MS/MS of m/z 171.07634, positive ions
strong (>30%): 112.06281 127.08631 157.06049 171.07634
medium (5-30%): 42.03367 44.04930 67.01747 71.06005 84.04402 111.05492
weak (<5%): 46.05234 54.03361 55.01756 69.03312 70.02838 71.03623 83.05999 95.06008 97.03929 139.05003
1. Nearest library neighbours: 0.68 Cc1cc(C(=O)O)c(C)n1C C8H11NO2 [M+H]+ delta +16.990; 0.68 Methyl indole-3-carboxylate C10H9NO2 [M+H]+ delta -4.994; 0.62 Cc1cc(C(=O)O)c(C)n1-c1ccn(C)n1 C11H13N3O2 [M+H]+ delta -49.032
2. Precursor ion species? [M+H]+
3. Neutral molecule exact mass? 170.0691
4. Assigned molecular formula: C7H10N2O3
5. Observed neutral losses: CO2 (carbon dioxide) to 127.08631
6. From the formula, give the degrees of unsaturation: 4
7. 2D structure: COc1c(C(=O)O)c(C)nn1C
8. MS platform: Orbitrap ID-X
9. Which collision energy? NCE 20/30/60 merged
